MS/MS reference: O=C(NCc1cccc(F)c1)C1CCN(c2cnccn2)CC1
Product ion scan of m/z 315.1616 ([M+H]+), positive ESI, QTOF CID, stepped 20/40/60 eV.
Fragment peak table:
81.046	9
82.066	11 = C5H8N+
108.056	21
109.047	17 = C7H6F+
134.072	6
162.103	21 = C9H12N3+
190.098	21 = C10H12N3O+
315.163	100 = C17H20FN4O+
